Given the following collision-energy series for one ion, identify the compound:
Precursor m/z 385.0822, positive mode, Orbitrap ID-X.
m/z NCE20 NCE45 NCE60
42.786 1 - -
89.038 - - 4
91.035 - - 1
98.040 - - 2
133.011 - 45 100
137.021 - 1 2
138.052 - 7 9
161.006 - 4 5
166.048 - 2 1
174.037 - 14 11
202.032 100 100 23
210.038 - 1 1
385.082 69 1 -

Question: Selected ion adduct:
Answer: [M+H]+
Question: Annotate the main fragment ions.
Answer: 202.032 C11H8NOS+
Question: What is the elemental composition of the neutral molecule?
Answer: C17H15F3N2O3S
Question: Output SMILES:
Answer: Cc1nc(-c2ccccc2)c(C(=O)N2CC(C(=O)O)C(C(F)(F)F)C2)s1
